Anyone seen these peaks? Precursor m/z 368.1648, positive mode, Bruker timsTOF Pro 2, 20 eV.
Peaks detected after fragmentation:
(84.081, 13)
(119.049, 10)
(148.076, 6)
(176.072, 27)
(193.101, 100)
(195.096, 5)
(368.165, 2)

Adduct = [M+H]+
Precursor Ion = C17H26N3O4S+
Diagnostic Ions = 84.081 = tetrahydropyridinium (piperidine type)
Formula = C17H25N3O4S
Rdbe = 7
Smiles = Cc1ccc(C(=O)NCC(=O)N2CCC(N(C)S(C)(=O)=O)CC2)cc1
